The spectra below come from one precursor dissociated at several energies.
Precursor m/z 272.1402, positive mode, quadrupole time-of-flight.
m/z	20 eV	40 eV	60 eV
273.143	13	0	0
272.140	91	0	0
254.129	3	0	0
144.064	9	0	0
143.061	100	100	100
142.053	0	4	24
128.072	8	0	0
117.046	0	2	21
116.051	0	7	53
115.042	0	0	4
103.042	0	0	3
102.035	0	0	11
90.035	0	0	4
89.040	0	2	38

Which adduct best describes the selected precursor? [M+H]+. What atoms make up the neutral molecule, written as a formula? C15H17N3O2. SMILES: c1cc2nccnc2cc1CN1CCCC(C(=O)O)C1.
